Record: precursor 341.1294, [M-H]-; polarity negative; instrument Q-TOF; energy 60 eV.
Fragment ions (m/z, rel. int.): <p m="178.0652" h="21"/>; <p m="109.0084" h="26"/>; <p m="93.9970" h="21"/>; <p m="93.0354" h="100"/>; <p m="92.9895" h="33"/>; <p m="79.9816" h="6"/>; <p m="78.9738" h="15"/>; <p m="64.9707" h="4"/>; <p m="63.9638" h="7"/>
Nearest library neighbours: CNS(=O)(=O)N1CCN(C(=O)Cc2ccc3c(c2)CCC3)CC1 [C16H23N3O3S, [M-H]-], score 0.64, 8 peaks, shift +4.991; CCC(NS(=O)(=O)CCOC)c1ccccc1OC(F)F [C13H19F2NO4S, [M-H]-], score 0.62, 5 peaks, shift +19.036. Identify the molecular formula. C14H22N4O4S. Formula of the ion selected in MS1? C14H21N4O4S-. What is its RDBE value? 6. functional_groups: sulfonamide; urea; benzene ring; piperazine. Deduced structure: CNS(=O)(=O)N1CCN(C(=O)NCCOc2ccccc2)CC1.
